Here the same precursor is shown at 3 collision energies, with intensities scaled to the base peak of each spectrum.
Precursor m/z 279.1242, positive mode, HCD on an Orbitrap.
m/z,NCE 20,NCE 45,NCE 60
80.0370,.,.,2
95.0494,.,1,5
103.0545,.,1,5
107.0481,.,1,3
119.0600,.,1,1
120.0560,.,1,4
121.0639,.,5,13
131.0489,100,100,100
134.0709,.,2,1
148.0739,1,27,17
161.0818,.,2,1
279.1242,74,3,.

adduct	[M+H]+
fragments	148.0739 C7H8N4+; 131.0489 C9H7O+
formula	C16H14N4O
smiles	Cc1[nH]nc2ncc(NCc3ccc4occc4c3)cc12
